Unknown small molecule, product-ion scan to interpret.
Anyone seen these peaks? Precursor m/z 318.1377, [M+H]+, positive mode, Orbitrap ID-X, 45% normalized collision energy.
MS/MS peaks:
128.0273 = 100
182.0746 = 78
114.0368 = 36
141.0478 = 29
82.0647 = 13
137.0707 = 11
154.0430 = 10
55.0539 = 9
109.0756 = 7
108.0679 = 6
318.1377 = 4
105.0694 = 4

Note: [M+H]+ assumed; M = 318.1377 - 1.0073 = 317.1304 Da.
My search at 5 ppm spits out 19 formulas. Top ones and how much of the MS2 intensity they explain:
C13H21FN3O3P -0.1 ppm, 88%
C14H21ClFN3O2 -0.7 ppm, 88%
C15H19N5OS -1.9 ppm, 100%
C10H22F2N3O4P -3.7 ppm, 81%
C7H18ClF2N9O +4.2 ppm, 82%
Taking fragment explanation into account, C15H19N5OS ranks highest (-1.9 ppm; RDBE 9).
Fragment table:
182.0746 C8H12N3S+, loss of C7H8N2O
154.0430 C6H8N3S+, loss of C9H12N2O
137.0707 C7H9N2O+, loss of C8H11N3S
128.0273 C4H6N3S+, loss of C11H14N2O
109.0756 C6H9N2+, loss of C9H11N3OS
108.0679 C6H8N2+, loss of C9H12N3OS
82.0647 C5H8N+, loss of C10H12N4OS
55.0539 C4H7+, loss of C11H13N5OS
Annotated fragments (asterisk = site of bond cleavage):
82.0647 *C1CCCN(*)C1
In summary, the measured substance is c1cnc(OCC2CCCN(c3nnc(C4CC4)s3)C2)nc1, of composition C15H19N5OS.
